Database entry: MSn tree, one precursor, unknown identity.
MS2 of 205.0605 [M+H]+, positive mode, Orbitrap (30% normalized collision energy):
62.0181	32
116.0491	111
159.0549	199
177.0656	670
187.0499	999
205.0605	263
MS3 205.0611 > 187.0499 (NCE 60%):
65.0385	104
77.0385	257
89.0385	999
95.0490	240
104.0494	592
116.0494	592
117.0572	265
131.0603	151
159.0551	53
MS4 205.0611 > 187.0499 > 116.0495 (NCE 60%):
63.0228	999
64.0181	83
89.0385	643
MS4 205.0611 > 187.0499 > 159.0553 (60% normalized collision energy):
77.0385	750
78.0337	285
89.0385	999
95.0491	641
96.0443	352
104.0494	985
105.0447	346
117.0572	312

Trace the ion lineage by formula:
C10H9N2O3+ -(H2O)-> C10H7N2O2+ -(CO)-> C9H7N2O+
Question: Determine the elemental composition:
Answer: C10H8N2O3
Question: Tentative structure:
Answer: O=C(O)c1cccc(-n2cc[nH]c2=O)c1
